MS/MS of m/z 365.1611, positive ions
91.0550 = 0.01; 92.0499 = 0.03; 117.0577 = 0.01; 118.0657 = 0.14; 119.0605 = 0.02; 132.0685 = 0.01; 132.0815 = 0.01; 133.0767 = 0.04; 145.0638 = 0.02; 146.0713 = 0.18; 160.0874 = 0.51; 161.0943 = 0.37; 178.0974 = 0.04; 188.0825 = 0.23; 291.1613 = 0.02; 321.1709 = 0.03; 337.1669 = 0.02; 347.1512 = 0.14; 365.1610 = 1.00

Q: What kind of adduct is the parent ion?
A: [M+H]+
Q: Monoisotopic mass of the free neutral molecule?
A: 364.1535
Q: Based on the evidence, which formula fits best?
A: C20H20N4O3
Q: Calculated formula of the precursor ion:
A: C20H21N4O3+
Q: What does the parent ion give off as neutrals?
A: H2O (water) to 347.1512
Q: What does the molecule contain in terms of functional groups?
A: carboxylic acid, amide, benzene ring, pyridine, pyrazole
Q: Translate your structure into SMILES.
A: Cc1cc(C(=O)Nc2ccc(C3CC3C(=O)O)cc2)c2c(C)nn(C)c2n1
Q: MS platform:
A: Bruker timsTOF Pro 2
Q: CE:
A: stepped 20/40/60 eV
Q: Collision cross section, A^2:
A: 269.7
